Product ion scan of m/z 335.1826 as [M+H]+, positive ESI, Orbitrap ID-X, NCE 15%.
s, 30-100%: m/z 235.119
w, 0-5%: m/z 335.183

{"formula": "C15H22N6O3", "fragments": "235.119 C11H15N4O2+", "smiles": "CCCCn1c(=O)[nH]c(=O)c2c1nc(CN1CCNC(=O)C1)n2C"}
